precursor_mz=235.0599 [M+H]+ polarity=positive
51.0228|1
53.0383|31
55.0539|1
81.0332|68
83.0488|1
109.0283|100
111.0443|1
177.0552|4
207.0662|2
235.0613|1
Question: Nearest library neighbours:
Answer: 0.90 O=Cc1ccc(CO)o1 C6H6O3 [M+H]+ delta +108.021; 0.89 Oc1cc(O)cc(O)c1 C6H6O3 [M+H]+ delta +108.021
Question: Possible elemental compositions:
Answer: C12H10O5 (-0.9 ppm), C5H13ClF2N4S (+3.7 ppm), C13H14S2 (-4.6 ppm), C7H13F3O3S (-4.8 ppm), C13H11FOS (+5.0 ppm); 10 CHNOPSFCl formulas within 5 ppm
Question: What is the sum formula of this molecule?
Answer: C12H10O5
Question: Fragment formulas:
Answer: 177.0552 C10H9O3+, 109.0283 C6H5O2+, 81.0332 C5H5O+, 53.0383 C4H5+
Question: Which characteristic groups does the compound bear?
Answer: aldehyde; furan
Question: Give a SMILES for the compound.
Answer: c1(COCc2ccc(C=O)o2)ccc(C=O)o1
Question: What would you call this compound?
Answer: Cirsiumaldehyde
Question: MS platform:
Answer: Orbitrap ID-X
Question: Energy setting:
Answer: merged NCE 15/20/60
